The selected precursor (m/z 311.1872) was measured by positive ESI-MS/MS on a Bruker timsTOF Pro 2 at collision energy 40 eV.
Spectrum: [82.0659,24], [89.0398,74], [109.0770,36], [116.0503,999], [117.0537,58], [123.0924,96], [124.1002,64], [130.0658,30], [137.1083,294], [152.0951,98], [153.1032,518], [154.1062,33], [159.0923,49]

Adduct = [M+H]+
Neutral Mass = 310.1794
Precursor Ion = C18H23N4O+
Fragments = 159.0923 C10H11N2+, 153.1032 C8H13N2O+, 152.0951 C8H12N2O+, 137.1083 C8H13N2+, 124.1002 C7H12N2+, 123.0924 C7H11N2+, 116.0503 C8H6N+, 89.0398 C7H5+
Formula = C18H22N4O
Rdbe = 10
Groups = tertiary amine; nitrile; benzene ring; morpholine; pyrazole
Smiles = c1cc(C#N)ccc1CN1CCOCC1c1c(C)nn(C)c1C
